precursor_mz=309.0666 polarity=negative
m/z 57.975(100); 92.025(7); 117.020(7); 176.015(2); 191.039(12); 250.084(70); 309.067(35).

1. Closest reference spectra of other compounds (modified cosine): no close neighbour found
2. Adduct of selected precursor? [M-H]-
3. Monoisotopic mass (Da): 310.0749
4. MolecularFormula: C13H10N8S
5. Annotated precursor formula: C13H9N8S-
6. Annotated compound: 4-amino-2-{[4-methyl-5-(4-pyridinyl)-4H-1,2,4-triazol-3-yl]sulfanyl}-5-pyrimidinecarbonitrile
7. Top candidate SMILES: Cn1c(Sc2ncc(C#N)c(N)n2)nnc1-c1ccncc1
8. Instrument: Orbitrap ID-X
9. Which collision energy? 30% (normalized)
